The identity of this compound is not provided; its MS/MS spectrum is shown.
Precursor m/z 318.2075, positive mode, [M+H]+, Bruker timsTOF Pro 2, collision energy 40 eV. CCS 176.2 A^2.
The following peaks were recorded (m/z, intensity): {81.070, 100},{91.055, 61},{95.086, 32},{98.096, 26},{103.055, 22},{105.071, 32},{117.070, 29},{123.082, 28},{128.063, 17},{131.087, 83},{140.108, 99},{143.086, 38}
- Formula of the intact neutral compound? C19H27NO3
- Compound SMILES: O=C(CC1(O)CCCCC1)NC1(c2ccccc2)CCOCC1
